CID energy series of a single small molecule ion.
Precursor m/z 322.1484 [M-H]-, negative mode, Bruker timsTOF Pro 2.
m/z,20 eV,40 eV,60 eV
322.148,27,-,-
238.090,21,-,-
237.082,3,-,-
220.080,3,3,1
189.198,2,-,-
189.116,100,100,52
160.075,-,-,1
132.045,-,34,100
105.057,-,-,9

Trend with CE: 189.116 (C12H15NO-) dominant early, 132.045 (C8H6NO-) dominant late.
FRAGMENTS	238.090 C12H16NO2S-; 189.116 C12H15NO-; 132.045 C8H6NO-
FORMULA	C17H25NO3S
SMILES	CC(C)(C)C(=O)Nc1cccc(CS(=O)C2CCOCC2)c1
